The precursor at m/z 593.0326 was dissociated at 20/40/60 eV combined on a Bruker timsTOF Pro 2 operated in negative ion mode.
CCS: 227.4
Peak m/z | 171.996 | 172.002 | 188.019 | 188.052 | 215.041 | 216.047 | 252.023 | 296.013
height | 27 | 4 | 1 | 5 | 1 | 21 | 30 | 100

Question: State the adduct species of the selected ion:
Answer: [2M-H]-
Question: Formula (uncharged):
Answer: C13H9ClFNO4
Question: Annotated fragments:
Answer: 296.013 C13H8ClFNO4-; 252.023 C12H8ClFNO2-; 216.047 C12H7FNO2-; 188.052 C11H7FNO-
Question: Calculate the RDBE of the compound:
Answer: 9
Question: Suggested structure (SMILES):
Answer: O=C(O)c1ccc(CNC(=O)c2cccc(F)c2Cl)o1
